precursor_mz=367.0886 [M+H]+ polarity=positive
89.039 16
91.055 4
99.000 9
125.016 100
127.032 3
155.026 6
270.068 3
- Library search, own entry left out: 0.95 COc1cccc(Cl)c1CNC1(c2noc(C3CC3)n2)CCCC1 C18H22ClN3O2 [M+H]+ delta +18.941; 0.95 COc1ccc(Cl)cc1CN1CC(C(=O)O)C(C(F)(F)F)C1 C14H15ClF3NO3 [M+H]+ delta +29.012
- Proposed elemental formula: C17H19ClN2O3S
- MS2 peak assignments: 125.016 C5H5N2S+; 99.000 C5H4Cl+; 89.039 C7H5+
- Signature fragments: 91.055 = benzyl/tropylium
- Sum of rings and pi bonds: 9
- Identify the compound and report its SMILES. COc1ccc(Cl)cc1CN1CCCc2ccc(S(N)(=O)=O)cc21
- Instrument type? Bruker timsTOF Pro 2
- Collision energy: 60 eV
- Collision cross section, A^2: 182.9
